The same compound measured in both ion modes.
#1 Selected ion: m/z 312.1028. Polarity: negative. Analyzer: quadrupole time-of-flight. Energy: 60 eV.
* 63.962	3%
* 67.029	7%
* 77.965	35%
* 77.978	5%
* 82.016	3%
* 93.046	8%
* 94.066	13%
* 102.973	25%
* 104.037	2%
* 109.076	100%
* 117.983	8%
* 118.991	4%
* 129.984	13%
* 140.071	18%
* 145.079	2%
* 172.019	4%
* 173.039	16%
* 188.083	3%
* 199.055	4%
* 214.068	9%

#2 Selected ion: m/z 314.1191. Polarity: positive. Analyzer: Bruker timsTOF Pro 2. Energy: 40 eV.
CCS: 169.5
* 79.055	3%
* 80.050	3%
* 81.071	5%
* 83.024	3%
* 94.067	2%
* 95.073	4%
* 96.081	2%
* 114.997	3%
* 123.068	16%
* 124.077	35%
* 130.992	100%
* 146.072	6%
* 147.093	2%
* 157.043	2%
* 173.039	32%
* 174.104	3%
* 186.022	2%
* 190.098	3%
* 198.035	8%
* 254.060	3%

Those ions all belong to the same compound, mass 313.1101 from 312.1028 as [M-H]-, 313.1118 from 314.1191 as [M+H]+.
1. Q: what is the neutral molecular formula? C13H19N3O4S
2. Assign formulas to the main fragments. from the [M+H]+ precursor, 198.035 C7H8N3O2S+; 173.039 C6H9N2O2S+; 130.992 C3H3N2O2S+; 124.077 C7H10NO+; 123.068 C7H9NO+
3. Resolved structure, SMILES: CC(C)n1cc(S(=O)(=O)N2C3CCC2C(C(=O)O)C3)cn1
